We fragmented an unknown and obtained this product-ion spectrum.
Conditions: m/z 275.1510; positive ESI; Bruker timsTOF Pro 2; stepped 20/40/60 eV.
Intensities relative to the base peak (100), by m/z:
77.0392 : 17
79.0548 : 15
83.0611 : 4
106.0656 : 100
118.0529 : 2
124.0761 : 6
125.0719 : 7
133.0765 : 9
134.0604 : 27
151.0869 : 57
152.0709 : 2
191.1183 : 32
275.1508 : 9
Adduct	[M+H]+
Formula	C14H18N4O2
Smiles	CCc1ccnc(C(=O)NC(C)(C)c2noc(C)n2)c1
Name	4-ethyl-N-[2-(5-methyl-1,2,4-oxadiazol-3-yl)propan-2-yl]pyridine-2-carboxamide
